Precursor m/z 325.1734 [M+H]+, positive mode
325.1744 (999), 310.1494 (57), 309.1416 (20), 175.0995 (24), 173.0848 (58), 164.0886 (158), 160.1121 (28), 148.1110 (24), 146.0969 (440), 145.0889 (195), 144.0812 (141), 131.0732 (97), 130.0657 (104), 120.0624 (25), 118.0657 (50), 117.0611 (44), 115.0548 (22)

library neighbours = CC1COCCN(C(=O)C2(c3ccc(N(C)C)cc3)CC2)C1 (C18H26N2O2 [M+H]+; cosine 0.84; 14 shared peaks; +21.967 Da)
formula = C17H22F2N2O2
fragments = 310.1494 C16H20F2N2O2+, 173.0848 C8H12FNO2+, 164.0886 C7H12F2NO+, 146.0969 C10H12N+, 145.0889 C10H11N+, 144.0812 C10H10N+, 131.0732 C9H9N+, 130.0657 C9H8N+
groups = amide; aniline nitrogen; benzene ring
smiles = CN(C)c1ccc(C2(C(=O)N3CCOCC(F)(F)C3)CC2)cc1
instrument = Bruker timsTOF Pro 2
collision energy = stepped 20/40/60 eV
